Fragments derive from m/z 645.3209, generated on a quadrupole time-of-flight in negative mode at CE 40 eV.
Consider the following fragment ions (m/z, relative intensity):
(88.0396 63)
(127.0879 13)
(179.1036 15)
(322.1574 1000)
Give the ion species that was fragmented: [2M-H]-. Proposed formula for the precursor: C32H43F2N6O6-. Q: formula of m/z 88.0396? C3H6NO2-. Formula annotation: C16H22FN3O3. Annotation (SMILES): CC(NC(=O)C(C)N1CCN(c2ccc(F)cc2)CC1)C(=O)O.
